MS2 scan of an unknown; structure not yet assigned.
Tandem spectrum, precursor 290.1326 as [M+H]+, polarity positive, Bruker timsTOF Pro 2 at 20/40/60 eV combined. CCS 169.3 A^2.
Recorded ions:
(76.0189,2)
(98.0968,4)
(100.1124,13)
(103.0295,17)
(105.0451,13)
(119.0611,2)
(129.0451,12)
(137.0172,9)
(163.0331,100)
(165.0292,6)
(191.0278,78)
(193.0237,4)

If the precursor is [M+H]+, then M = 290.1326 - 1.0073 = 289.1253 Da.
The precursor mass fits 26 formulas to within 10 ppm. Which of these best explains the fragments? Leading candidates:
C15H19N3OS +1.5 ppm, 96%
C14H21ClFNO2 +2.9 ppm, 79%
C13H21FNO3P +3.5 ppm, 79%
The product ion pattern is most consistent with C15H19N3OS (mass error +1.5 ppm, RDBE 8).
Breaking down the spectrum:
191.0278 C9H7N2OS+, loss of C6H13N
163.0331 C8H7N2S+, loss of C7H13NO
137.0172 C6H5N2S+, loss of C9H15NO
105.0451 C6H5N2+, loss of C9H15NOS
103.0295 C6H3N2+, loss of C9H17NOS
100.1124 C6H14N+, loss of C9H6N2OS
98.0968 C6H12N+, loss of C9H8N2OS
Each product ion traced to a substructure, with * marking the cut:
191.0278 *C(=O)C(C)Sc1cc(C#N)ccn1
163.0331 *C(C)Sc1cc(C#N)ccn1
137.0172 *Sc1cc(C#N)ccn1
105.0451 *c1cc(C#N)ccn1
Thus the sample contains 2-{[1-(azepan-1-yl)-1-oxopropan-2-yl]sulfanyl}pyridine-4-carbonitrile (C15H19N3OS), drawn as CC(Sc1cc(C#N)ccn1)C(=O)N1CCCCCC1.
